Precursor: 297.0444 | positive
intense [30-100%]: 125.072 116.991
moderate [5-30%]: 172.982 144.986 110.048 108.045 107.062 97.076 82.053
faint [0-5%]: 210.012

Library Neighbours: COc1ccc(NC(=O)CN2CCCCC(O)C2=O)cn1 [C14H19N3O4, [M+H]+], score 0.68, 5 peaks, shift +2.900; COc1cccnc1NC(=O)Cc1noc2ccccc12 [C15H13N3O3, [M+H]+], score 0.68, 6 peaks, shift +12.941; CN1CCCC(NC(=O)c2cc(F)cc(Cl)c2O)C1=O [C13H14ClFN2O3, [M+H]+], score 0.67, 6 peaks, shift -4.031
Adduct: [M+H]+
Formula: C13H10ClFN2O3
Name: 3-chloro-5-fluoro-2-hydroxy-N-(1-methyl-2-oxo-1,2-dihydropyridin-3-yl)benzamide
Smiles: O=c1c(NC(=O)c2cc(F)cc(Cl)c2O)cccn1C
Instrument: Bruker timsTOF Pro 2
Collision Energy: 60 eV
Ccs: 158.3
